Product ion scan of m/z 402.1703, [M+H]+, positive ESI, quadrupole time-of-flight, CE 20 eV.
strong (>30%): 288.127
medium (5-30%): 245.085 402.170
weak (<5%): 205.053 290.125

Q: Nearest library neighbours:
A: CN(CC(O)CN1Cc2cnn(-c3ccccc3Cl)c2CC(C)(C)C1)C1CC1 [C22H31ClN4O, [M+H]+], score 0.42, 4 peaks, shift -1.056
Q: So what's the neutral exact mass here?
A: 401.1619
Q: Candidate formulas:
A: C20H24ClN5O2 (+2.9 ppm), C15H30ClFN3O4P (-4.1 ppm), C14H24F4N5O2P (+6.6 ppm), C21H27N3OS2 (+8.6 ppm); 104 CHNOPSFCl formulas within 10 ppm
Q: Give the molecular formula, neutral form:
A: C20H24ClN5O2
Q: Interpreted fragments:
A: 288.127 C16H19ClN3+, 245.085 C14H14ClN2+
Q: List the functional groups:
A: methoxy, tertiary amine, benzene ring, pyrazole, aryl chloride
Q: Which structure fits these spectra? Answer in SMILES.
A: COCc1noc(CN2Cc3cnn(-c4ccccc4Cl)c3CC(C)(C)C2)n1
